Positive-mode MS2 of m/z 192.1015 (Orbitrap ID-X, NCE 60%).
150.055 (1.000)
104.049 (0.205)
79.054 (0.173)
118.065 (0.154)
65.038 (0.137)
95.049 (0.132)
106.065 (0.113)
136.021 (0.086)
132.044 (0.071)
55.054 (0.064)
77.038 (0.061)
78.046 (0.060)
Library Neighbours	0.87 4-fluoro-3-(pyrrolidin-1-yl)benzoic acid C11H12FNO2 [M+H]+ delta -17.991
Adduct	[M+H]+
Neutral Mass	191.0946
Formula	C11H13NO2
Fragments	150.055 C8H8NO2+; 118.065 C8H8N+; 104.049 C7H6N+; 95.049 C6H7O+; 79.054 C6H7+
Smiles	O=C(O)c1cccc(N2CCCC2)c1
